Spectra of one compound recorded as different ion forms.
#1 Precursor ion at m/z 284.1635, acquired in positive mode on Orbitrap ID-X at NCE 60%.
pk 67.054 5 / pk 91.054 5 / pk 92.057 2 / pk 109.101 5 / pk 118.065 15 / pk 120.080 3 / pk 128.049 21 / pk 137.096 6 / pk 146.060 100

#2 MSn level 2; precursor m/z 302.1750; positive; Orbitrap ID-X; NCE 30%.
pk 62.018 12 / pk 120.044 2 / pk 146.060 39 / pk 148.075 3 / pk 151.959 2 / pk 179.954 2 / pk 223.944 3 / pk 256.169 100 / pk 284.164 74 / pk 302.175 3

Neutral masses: 301.1668 from 284.1635 as [M+H-H2O]+; 301.1677 from 302.1750 as [M+H]+.
Neutral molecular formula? C18H23NO3. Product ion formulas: from the [M+H-H2O]+ precursor, 146.060 C9H8NO+; 137.096 C9H13O+; 128.049 C9H6N+; 118.065 C8H8N+; 109.101 C8H13+. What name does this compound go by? 3-(2,3-dihydro-1H-indol-1-ylcarbonyl)-1,2,2-trimethylcyclopentanecarboxylic acid. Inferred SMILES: CC1(C(=O)O)CCC(C(=O)N2CCc3ccccc32)C1(C)C.
